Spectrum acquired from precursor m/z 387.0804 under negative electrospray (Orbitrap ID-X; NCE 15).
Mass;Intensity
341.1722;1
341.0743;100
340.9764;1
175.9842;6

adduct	[M+HCOO]-
formula	C13H18N4O3S2
neutral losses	CH2O2 (formic acid from the adduct) to 341.0743
rdbe	7
smiles	C(=O)(NCCCn1ccnc1C)c1sc(S(N)(=O)=O)cc1C
